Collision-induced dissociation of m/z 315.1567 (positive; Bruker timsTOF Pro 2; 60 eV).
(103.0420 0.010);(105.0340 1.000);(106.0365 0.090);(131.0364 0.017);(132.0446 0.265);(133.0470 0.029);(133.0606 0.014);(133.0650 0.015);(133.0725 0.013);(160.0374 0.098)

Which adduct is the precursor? [M+H]+. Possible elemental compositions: C15H18N6O2 (+1.0 ppm), C12H27FN2O2S2 (-1.2 ppm), C9H24Cl2N8 (-2.1 ppm), C14H28ClFO2S (+3.7 ppm); 37 CHNOPSFCl formulas within 10 ppm. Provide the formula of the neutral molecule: C15H18N6O2. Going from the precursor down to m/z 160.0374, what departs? C6H13N5. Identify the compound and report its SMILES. CCOc1ccc2cc(C(=O)NC(C)c3nnnn3C)[nH]c2c1.
